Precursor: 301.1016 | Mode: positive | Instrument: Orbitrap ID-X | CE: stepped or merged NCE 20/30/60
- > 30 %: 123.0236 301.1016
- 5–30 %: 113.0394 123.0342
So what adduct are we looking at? [M+H]+
Based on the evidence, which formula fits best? C13H17FN2O3S
Detected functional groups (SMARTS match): amide, sulfonamide, benzene ring, aryl fluoride
Proposed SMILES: CS(=O)(=O)N1CCCN(C(=O)c2ccc(F)cc2)CC1
